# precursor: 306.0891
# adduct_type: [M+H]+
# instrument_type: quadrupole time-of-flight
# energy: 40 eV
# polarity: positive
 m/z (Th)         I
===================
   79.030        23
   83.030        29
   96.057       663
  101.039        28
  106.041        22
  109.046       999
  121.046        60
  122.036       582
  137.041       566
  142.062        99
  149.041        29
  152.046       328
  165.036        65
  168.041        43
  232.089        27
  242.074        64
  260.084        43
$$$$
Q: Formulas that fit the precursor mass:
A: C14H12FN3O4 (+2.1 ppm), C10H11N9OS (+3.6 ppm), C11H16FN3O4S (-9.0 ppm); 54 CHNOPSFCl formulas within 10 ppm
Q: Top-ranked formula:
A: C14H12FN3O4
Q: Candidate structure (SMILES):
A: O=C(O)Cn1ccc(NC(=O)C2Cc3cc(F)ccc3O2)n1
